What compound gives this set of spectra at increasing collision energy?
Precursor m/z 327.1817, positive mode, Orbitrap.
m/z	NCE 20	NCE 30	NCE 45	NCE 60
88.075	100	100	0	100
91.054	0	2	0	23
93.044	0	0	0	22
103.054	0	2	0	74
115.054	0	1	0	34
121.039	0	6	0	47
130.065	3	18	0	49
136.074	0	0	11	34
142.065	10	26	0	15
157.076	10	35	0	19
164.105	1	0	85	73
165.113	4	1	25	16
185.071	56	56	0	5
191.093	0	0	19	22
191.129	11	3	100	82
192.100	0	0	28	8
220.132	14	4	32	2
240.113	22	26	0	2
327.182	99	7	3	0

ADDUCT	[M+H]+
FORMULA	C18H22N4O2
SMILES	O1CCN(C(CNc2oc(CC)nc2C#N)c2ccccc2)CC1
